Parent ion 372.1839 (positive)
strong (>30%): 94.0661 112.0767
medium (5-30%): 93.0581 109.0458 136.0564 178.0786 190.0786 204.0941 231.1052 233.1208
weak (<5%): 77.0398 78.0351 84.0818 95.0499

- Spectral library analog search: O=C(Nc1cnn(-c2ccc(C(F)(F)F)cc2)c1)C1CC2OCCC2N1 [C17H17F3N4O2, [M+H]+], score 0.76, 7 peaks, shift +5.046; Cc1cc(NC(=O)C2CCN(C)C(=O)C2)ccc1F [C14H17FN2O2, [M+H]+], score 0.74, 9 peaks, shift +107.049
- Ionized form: [M+H]+
- Anyone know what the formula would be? C19H22FN5O2
- Peak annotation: 233.1208 C12H14FN4+, 231.1052 C12H12FN4+, 204.0941 C11H11FN3+, 190.0786 C10H9FN3+, 178.0786 C9H9FN3+, 112.0767 C6H10NO+, 109.0458 C7H6F+, 84.0818 C5H10N+
- Which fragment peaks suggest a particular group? 109.0458 = fluorobenzyl
- Identify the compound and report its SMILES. O=C(C1CC2OCCC2N1)N1CCn2c(Cc3cccc(F)c3)nnc2C1
- Instrument: Bruker timsTOF Pro 2
- Which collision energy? 60 eV
- CCS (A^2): 183.6
